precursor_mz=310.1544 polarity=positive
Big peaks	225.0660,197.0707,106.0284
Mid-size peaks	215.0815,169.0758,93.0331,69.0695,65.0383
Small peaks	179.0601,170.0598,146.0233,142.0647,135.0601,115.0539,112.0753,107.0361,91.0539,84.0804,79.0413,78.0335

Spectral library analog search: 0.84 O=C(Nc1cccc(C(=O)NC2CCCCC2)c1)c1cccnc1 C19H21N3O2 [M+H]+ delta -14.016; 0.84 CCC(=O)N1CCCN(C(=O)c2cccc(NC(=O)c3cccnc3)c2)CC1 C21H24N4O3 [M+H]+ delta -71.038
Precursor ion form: [M+H]+
Uncharged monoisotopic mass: 309.1477
Possible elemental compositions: C15H23ClF3N (0.0 ppm), C18H19N3O2 (-2.0 ppm), C11H19N9S (-4.2 ppm); 13 CHNOPSFCl formulas within 5 ppm
So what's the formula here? C18H19N3O2
Can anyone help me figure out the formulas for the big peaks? 225.0660 C13H9N2O2+, 197.0707 C12H9N2O+, 106.0284 C6H4NO+
Which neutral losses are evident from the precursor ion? C5H11N (piperidine) to 225.0660
How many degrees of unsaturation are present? 11
Predicted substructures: amide, benzene ring, pyridine, piperidine
What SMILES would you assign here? O=C(Nc1cccc(C(=O)N2CCCCC2)c1)c1ccncc1
MS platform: Orbitrap ID-X
Collision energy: NCE 60
